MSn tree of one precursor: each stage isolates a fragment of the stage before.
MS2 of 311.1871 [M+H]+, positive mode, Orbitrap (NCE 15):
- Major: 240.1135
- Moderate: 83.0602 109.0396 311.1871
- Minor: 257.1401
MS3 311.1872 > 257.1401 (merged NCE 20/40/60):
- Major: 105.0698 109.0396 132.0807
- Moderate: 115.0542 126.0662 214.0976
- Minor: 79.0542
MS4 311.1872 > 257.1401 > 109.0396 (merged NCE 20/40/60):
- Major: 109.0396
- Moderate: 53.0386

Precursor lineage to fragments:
C18H23N4O+ -(C4H6)-> C14H17N4O+ -(C9H12N2)-> C5H5N2O+
{"formula": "C18H22N4O", "smiles": "C(=O)(Nc1ccc(C2CC2NCC2CC2)cc1)c1cnn(C)c1"}
